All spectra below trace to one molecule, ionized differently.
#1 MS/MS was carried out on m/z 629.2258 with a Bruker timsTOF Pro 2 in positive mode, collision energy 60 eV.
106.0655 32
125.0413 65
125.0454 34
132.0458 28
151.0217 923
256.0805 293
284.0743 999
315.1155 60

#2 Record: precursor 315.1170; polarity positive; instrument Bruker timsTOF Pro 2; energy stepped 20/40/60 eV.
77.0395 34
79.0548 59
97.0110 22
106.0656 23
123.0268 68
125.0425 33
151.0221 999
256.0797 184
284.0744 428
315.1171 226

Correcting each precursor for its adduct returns 314.1093 from 629.2258 as [2M+H]+, 314.1097 from 315.1170 as [M+H]+.
Formula	C17H18N2O2S
Fragments	from the [2M+H]+ precursor, 284.0743 C16H14NO2S+, 256.0805 C15H14NOS+, 151.0217 C8H7OS+, 125.0413 C7H9S+, 106.0655 C7H8N+
Smiles	CNC(=O)Cc1ccc(NC(=O)c2cc3c(s2)CCC3)cc1
